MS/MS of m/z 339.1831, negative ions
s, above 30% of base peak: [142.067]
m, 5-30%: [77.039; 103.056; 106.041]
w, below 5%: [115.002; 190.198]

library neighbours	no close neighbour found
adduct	[M-H]-
candidate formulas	C19H24N4O2 (+1.3 ppm), C9H25FN10OS (-4.1 ppm), C15H30ClFN2O3 (-7.4 ppm), C16H34ClO3P (-8.9 ppm), C7H21F5N10 (+9.7 ppm); 38 CHNOPSFCl formulas within 10 ppm
formula	C19H24N4O2
smiles	Cn1cc(NC(=O)NCC2(c3ccccc3)CC(O)C2)c(C2CC2)n1
instrument	Bruker timsTOF Pro 2
collision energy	60 eV
ccs	191.2
